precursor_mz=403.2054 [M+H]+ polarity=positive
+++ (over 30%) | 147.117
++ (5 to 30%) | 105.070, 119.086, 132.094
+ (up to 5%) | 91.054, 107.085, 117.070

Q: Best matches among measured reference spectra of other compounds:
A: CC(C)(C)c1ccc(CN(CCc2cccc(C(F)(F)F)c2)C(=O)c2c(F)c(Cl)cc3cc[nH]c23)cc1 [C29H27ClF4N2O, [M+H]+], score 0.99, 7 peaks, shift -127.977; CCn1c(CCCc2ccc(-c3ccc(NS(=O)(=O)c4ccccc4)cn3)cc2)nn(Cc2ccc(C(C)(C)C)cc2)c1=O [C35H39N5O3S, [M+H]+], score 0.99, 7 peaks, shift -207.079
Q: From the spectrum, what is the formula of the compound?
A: C22H30N2O3S
Q: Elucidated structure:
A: Cc1ccc(S(C)(=O)=O)cc1NC(=O)CN(C)Cc1ccc(C(C)(C)C)cc1
Q: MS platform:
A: Bruker timsTOF Pro 2
Q: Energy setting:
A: 40 eV
Q: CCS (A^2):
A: 201.2
